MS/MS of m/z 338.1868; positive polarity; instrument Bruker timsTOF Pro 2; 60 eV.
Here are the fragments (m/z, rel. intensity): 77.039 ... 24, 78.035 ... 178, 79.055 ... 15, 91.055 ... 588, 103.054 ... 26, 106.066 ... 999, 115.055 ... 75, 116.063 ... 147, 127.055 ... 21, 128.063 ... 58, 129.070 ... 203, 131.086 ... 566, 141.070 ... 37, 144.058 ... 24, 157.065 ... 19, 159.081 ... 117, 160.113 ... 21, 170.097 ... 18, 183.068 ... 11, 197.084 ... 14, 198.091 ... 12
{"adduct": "[M+H]+", "neutral_mass": "337.1790", "fragments": "131.086 C10H11+, 129.070 C10H9+, 106.066 C7H8N+, 91.055 C7H7+, 78.035 C5H4N+", "formula": "C20H23N3O2", "rdbe": "11", "smiles": "CN1CCC(Cc2ccccc2)(C(=O)NCCc2ccccn2)C1=O"}
